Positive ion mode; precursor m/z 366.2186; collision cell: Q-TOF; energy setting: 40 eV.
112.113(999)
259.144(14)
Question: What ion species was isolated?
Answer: [M+H]+
Question: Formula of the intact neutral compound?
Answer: C22H27N3O2
Question: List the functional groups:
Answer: amide, tertiary amine, benzene ring
Question: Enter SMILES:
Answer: O=C(CN1CCCCCC1)Nc1ccccc1C(=O)NCc1ccccc1
